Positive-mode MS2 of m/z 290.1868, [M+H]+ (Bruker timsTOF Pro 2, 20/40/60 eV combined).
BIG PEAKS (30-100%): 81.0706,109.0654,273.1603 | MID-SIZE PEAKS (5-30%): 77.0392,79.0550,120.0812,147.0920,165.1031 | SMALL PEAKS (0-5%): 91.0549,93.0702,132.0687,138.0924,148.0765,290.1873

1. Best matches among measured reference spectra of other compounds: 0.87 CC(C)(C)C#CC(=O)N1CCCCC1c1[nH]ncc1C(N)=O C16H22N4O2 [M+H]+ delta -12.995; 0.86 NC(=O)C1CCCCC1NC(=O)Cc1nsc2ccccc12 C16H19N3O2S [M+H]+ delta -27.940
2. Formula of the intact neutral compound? C16H23N3O2
3. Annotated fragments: 273.1603 C16H21N2O2+, 109.0654 C7H9O+, 81.0706 C6H9+
4. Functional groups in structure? amide; pyridine
5. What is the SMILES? CC(C)c1ccc(C(=O)NC2CCCCC2C(N)=O)nc1
